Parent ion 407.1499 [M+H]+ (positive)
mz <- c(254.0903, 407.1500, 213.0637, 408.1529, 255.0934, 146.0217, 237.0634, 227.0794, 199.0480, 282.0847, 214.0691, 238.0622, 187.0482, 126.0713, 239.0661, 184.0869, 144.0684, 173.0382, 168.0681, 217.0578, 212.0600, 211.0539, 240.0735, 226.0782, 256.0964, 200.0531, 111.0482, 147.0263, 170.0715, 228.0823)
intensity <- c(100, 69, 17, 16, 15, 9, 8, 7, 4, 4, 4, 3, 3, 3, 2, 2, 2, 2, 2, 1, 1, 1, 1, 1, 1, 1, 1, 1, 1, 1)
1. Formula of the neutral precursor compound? C20H18F4N4O
2. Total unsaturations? 12
3. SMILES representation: Cc1ccc(NC(=O)Cc2c(C)nn(-c3ccc(C(F)(F)F)cn3)c2C)c(F)c1
4. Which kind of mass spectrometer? Bruker timsTOF Pro 2
5. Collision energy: stepped 20/40/60 eV
6. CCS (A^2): 200.3
